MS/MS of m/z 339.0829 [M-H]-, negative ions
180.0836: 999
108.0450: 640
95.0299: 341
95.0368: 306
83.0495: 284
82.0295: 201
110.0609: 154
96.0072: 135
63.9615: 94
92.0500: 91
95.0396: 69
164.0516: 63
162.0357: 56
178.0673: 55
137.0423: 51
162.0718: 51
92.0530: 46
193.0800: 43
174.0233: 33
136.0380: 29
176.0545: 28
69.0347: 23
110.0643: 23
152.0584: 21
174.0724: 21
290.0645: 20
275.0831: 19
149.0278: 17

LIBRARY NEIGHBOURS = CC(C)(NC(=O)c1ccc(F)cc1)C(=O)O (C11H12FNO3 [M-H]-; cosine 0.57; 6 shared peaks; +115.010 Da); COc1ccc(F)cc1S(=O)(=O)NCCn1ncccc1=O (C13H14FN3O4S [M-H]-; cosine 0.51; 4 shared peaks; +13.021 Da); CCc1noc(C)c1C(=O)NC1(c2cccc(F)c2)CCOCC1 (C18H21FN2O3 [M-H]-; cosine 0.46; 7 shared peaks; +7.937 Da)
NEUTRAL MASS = 340.0893
FORMULA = C15H17FN2O4S
SMILES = Cc1cc(CS(=O)(=O)CC(=O)NC(C)c2ccc(F)cc2)no1
INSTRUMENT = Bruker timsTOF Pro 2
COLLISION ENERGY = 40 eV
CCS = 175.4
